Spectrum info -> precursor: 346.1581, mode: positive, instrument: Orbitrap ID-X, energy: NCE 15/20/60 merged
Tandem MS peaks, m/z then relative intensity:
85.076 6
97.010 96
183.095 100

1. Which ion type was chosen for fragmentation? [M+H]+
2. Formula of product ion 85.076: C4H9N2+
3. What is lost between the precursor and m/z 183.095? C9H9NO2
4. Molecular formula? C18H23N3O2S
5. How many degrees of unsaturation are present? 9
6. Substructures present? tertiary amine, urea, benzene ring, piperazine, thiophene
7. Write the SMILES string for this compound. CCOc1ccc(NC(=O)N2CCN(Cc3ccsc3)CC2)cc1
